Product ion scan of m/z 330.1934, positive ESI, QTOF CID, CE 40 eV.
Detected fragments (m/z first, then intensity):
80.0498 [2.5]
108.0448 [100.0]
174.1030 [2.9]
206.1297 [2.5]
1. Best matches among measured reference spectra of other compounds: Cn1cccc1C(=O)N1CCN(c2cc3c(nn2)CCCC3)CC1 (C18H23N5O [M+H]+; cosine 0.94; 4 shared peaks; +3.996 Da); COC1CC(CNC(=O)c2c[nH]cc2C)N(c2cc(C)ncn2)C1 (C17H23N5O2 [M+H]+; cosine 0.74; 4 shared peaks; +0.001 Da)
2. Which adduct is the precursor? [M+H]+
3. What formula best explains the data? C17H23N5O2
4. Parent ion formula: C17H24N5O2+
5. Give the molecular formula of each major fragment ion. 108.0448 C6H6NO+
6. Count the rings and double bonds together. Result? 9
7. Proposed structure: COC1CC(CNC(=O)c2ccn(C)c2)N(c2cc(C)ncn2)C1
